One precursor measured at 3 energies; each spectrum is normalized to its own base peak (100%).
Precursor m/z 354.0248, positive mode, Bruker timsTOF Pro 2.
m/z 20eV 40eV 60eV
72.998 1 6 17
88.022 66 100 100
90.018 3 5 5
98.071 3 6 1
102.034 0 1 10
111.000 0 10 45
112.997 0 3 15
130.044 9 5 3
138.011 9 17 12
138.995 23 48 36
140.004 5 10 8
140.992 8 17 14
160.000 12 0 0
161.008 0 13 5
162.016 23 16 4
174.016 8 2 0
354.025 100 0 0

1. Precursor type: [M+H]+
2. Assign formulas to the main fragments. 162.016 C4H8N3S2+, 160.000 C4H6N3S2+, 111.000 C6H4Cl+
3. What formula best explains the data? C13H12ClN5OS2
4. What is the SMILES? CN(C)c1nnc(SCc2noc(-c3ccccc3Cl)n2)s1
5. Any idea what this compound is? 5-({[5-(2-chlorophenyl)-1,2,4-oxadiazol-3-yl]methyl}sulfanyl)-N,N-dimethyl-1,3,4-thiadiazol-2-amine
